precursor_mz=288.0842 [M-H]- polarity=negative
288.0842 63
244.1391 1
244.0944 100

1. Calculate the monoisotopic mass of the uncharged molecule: 289.0926
2. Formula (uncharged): C13H14F3NO3
3. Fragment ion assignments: 244.0944 C12H13F3NO-
4. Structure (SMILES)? O=C(O)c1ccc(CN2CCOCC2)c(C(F)(F)F)c1
5. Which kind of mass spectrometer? Orbitrap ID-X
6. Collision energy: NCE 20/30/60 merged
